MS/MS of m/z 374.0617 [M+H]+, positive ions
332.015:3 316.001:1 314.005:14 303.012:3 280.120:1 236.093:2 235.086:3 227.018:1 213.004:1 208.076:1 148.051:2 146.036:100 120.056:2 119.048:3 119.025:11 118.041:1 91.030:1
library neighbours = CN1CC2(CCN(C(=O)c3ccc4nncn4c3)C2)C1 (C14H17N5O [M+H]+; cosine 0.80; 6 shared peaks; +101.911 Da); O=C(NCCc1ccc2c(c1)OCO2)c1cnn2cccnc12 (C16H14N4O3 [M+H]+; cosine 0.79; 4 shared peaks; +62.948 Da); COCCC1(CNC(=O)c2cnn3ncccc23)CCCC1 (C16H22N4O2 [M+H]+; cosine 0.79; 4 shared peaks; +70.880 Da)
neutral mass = 373.0538
formula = C16H16BrN5O
fragments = 314.005 C13H9BrN5+; 146.036 C7H4N3O+
groups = amide; aniline nitrogen; benzene ring; pyridine; aryl bromide
smiles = CC(C)Nc1ccc(Br)cc1NC(=O)c1ccc2nncn2c1
instrument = Bruker timsTOF Pro 2
collision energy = 40 eV
ccs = 185.9
